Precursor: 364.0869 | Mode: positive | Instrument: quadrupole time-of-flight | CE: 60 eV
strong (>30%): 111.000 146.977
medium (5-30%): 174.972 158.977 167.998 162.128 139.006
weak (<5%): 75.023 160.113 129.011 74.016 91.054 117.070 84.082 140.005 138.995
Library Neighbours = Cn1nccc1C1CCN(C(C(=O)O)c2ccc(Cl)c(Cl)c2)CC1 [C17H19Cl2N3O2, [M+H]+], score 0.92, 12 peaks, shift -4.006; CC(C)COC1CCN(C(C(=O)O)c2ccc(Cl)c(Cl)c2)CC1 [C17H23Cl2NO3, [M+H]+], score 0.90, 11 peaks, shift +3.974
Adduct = [M+H]+
Formula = C19H19Cl2NO2
Fragments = 174.972 C7H5Cl2O+, 146.977 C6H5Cl2+, 111.000 C6H4Cl+
Diagnostic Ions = 91.054 = benzyl/tropylium, 84.082 = tetrahydropyridinium (piperidine type)
Smiles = O=C(O)C(c1ccc(Cl)c(Cl)c1)N1CCC(c2ccccc2)CC1
